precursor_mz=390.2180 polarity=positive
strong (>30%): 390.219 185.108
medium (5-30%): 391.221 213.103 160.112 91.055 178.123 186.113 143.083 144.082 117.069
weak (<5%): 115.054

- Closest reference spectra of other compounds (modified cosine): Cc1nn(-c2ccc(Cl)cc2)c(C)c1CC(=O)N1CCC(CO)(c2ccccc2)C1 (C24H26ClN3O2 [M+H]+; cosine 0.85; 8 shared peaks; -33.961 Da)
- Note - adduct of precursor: [M+H]+
- Possible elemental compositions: C18H32ClF4NO (-0.3 ppm), C24H27N3O2 (+1.0 ppm), C14H34ClFN5O2P (-4.0 ppm), C16H31F4N3OS (-4.3 ppm), C18H32ClN3O4 (+6.7 ppm); 62 CHNOPSFCl formulas within 10 ppm
- Determine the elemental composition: C24H27N3O2
- Annotated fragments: 213.103 C13H13N2O+; 185.108 C12H13N2+; 160.112 C11H14N+
- The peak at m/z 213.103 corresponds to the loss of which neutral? C11H15NO
- Propose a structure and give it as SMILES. C(=O)(Cc1ccc(-n2nc(C)cc2C)cc1)N1CCC(CO)(c2ccccc2)C1
- Instrument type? Bruker timsTOF Pro 2
- CE: 20/40/60 eV combined
- Collision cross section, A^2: 193.9
